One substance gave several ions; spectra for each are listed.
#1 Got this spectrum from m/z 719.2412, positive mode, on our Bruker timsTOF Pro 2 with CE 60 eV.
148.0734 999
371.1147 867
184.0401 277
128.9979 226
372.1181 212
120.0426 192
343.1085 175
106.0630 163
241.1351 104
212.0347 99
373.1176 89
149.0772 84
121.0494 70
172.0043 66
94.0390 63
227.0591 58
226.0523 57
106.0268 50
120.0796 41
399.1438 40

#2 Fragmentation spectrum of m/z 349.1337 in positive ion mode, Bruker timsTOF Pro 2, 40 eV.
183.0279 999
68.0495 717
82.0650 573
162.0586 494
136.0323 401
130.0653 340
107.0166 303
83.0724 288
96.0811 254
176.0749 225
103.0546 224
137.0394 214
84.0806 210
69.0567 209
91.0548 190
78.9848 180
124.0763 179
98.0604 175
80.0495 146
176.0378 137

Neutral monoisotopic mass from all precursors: 348.1260 from 719.2412 as [2M+Na]+; 348.1264 from 349.1337 as [M+H]+.
{"formula": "C16H20N4O3S", "fragments": "from the [M+H]+ precursor, 162.0586 C6H12NO2S+, 107.0166 C3H7O2S+, 83.0724 C5H9N+, 82.0650 C5H8N+, 68.0495 C4H6N+", "smiles": "CS(=O)(=O)CCN(C(=O)Cn1cc(-c2ccccc2)nn1)C1CC1", "name": "N-cyclopropyl-N-(2-methanesulfonylethyl)-2-(4-phenyl-1H-1,2,3-triazol-1-yl)acetamide"}
